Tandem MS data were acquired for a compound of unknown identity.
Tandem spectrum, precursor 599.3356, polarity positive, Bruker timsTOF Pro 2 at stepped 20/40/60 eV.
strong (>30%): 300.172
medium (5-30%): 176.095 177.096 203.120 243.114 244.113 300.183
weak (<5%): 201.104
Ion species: [2M+H]+. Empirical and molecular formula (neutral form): C17H21N3O2. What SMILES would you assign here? O=C1CCCc2cc(NC3CCN(C4CC4)C3=O)ccc2N1.
